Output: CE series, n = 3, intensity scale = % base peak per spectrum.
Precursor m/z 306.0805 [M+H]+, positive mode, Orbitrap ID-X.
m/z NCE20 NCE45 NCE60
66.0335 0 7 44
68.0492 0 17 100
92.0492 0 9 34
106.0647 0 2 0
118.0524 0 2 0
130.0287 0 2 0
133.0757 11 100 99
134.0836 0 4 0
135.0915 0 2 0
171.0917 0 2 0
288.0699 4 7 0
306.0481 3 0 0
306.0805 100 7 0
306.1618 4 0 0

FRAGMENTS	133.0757 C8H9N2+, 92.0492 C6H6N+
FORMULA	C15H13ClFN3O
SMILES	c1c(C)nc(C2CC2)nc1C(=O)Nc1ccc(F)cc1Cl
